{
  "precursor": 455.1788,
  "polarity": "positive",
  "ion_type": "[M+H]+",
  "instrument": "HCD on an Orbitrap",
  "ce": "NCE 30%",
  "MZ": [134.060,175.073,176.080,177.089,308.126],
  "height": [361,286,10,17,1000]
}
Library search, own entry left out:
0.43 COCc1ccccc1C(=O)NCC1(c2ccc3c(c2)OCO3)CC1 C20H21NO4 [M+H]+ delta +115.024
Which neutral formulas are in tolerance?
C20H22N8O5 (+0.5 ppm), C17H31FN4O5S2 (-1.0 ppm), C14H28Cl2N10O3 (-1.7 ppm), C19H32ClFN2O5S (+2.4 ppm); 123 CHNOPSFCl formulas within 5 ppm
Molecular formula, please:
C20H22N8O5
Write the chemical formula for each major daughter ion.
308.126 C15H14N7O+, 175.073 C7H7N6+, 134.060 C8H8NO+
What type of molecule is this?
Carboxylic acids and derivatives / Amino acids, peptides, and analogues
Best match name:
methotrexate
Molecular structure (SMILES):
CN(Cc1cnc2nc(N)nc(N)c2n1)c1ccc(C(=O)NC(CCC(=O)O)C(=O)O)cc1
